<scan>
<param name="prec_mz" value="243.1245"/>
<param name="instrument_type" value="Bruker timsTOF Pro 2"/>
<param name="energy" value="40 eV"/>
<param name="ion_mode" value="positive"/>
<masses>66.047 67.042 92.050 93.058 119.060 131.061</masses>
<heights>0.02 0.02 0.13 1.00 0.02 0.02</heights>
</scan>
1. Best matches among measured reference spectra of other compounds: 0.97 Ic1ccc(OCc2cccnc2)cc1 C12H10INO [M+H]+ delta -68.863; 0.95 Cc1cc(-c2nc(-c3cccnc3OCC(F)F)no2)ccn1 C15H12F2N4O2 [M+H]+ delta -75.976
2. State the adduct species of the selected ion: [M+H]+
3. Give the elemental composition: C13H14N4O
4. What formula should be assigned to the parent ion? C13H15N4O+
5. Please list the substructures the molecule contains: nitrile, pyridine
6. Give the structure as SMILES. CCCc1nc(C#N)c(NCc2cccnc2)o1
